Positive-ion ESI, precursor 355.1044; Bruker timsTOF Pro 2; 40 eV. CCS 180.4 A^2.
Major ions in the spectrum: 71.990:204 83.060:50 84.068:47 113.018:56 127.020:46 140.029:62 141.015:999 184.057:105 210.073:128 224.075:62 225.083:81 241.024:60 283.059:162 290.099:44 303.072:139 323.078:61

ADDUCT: [M+H]+
FORMULA: C15H16F2N4O2S
RDBE: 9
SMILES: COCc1nsc(N2CCN(C(=O)c3c(F)cccc3F)CC2)n1
NAME: 1-(2,6-difluorobenzoyl)-4-[3-(methoxymethyl)-1,2,4-thiadiazol-5-yl]piperazine
